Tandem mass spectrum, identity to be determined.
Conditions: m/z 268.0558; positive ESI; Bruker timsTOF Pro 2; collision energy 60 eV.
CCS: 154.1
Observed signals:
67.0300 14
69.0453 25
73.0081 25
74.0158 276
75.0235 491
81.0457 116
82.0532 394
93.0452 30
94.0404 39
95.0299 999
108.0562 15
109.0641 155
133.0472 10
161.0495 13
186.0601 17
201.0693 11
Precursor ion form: [M+H]+
Empirical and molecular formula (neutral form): C11H10FN3O2S
Give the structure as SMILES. c1ccc(F)cc1S(=O)(=O)Nc1nccc(C)n1
